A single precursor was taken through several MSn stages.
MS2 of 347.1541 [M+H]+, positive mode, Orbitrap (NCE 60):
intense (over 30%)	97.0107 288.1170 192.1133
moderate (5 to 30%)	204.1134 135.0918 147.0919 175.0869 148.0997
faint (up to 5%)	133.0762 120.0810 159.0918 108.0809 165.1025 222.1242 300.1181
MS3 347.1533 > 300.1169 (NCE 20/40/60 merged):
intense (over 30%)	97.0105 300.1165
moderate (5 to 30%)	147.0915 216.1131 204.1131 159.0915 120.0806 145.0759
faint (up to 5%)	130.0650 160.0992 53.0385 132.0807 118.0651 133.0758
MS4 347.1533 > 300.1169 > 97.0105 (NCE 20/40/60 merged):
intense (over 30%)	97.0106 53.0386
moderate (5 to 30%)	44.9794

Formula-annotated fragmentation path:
C17H23N4O2S+ -(CH5NO)-> C16H18N3OS+ -(C11H13N3O)-> C5H5S+
formula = C17H22N4O2S
smiles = O=C(CN1CCc2[nH]cnc2C12CCOCC2)NCc1cccs1
